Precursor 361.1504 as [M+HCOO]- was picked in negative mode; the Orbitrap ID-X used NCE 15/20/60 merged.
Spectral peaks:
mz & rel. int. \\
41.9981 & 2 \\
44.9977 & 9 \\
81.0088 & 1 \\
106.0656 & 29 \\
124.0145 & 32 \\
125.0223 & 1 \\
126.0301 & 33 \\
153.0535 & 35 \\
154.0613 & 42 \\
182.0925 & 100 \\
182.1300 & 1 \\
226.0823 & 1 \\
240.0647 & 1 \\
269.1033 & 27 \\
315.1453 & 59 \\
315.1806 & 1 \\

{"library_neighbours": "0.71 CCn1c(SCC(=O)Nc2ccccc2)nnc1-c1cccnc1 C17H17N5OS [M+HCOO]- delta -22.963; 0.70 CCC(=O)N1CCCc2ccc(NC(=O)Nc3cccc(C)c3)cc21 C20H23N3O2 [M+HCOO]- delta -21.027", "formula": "C16H20N4O3", "fragments": "315.1453 C16H19N4O3-, 182.0925 C8H12N3O2-, 154.0613 C6H8N3O2-, 153.0535 C6H7N3O2-, 106.0656 C7H8N-", "smiles": "CCOc1ncc(NC(=O)Nc2ccccc2C)c(OCC)n1"}
